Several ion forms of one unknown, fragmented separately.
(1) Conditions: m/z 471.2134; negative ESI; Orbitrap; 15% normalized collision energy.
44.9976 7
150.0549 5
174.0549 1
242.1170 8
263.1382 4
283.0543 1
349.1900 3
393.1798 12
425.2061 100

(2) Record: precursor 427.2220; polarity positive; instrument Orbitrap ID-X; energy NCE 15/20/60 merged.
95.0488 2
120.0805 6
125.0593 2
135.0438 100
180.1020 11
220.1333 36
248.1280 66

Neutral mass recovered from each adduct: 426.2152 from 471.2134 as [M+HCOO]-; 426.2147 from 427.2220 as [M+H]+.
Suggest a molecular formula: C24H30N2O5
Fragment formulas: from the [M+H]+ precursor, 248.1280 C14H18NO3+, 220.1333 C13H18NO2+, 180.1020 C10H14NO2+, 135.0438 C8H7O2+, 120.0805 C8H10N+
Structure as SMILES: COC(=O)C(Cc1ccccc1)NC(=O)C(CC(C)C)NC(=O)c1ccc(OC)cc1
